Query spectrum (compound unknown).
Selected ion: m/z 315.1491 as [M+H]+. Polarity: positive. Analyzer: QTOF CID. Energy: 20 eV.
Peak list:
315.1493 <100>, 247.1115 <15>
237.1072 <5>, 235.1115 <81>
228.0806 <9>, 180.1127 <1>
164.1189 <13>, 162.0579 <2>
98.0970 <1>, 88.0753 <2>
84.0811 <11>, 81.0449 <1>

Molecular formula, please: C13H22N4O3S. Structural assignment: O=S(=O)(C1CCCN(Cc2ncc[nH]2)C1)N1CCOCC1.
